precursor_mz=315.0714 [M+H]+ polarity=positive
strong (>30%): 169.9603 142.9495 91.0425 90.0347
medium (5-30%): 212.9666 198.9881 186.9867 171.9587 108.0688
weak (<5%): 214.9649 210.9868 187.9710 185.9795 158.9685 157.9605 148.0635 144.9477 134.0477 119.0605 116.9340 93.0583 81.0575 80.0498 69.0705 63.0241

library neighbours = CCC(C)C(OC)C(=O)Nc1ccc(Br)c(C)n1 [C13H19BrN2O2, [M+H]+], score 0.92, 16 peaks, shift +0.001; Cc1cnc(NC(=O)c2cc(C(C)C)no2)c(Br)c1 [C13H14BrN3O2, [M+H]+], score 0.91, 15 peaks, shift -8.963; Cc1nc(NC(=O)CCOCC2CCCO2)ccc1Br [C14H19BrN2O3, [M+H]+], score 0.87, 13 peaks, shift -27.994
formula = C13H19BrN2O2
smiles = CCC(C)C(OC)C(=O)Nc1cc(C)c(Br)cn1
name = N-(5-bromo-4-methylpyridin-2-yl)-2-methoxy-3-methylpentanamide
instrument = Bruker timsTOF Pro 2
collision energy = 60 eV
ccs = 167.3
